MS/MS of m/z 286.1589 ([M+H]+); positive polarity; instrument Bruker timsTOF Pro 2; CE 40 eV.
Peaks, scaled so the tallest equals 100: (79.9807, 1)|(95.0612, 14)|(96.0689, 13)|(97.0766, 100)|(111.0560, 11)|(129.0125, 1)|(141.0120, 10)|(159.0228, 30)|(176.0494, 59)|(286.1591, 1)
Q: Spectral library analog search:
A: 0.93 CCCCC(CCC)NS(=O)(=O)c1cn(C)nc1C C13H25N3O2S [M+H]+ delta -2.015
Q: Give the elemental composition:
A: C13H23N3O2S
Q: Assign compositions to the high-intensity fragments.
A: 141.0120 C5H5N2OS+, 97.0766 C5H9N2+, 96.0689 C5H8N2+, 95.0612 C5H7N2+
Q: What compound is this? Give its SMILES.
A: CCC1CCCC(NS(=O)(=O)c2c(C)n[nH]c2C)C1
